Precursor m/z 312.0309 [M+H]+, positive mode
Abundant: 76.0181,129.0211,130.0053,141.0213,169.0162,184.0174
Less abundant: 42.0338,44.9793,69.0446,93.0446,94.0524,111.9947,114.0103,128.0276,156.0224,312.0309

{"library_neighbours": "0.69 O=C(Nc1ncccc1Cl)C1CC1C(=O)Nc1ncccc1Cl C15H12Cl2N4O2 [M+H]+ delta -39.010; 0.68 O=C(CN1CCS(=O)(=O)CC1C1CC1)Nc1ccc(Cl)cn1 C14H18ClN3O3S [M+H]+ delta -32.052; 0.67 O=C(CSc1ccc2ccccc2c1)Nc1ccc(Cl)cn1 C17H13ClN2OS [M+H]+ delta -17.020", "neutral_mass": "311.0244", "formula": "C11H10ClN5O2S", "fragments": "169.0162 C7H6ClN2O+; 141.0213 C6H6ClN2+; 129.0211 C5H6ClN2+", "smiles": "Cc1n[nH]c(SCC(=O)Nc2ccc(Cl)cn2)nc1=O", "instrument": "Orbitrap ID-X, MSn scans merged into one pseudo-MS2", "collision_energy": "merged NCE 15/20/40/60"}
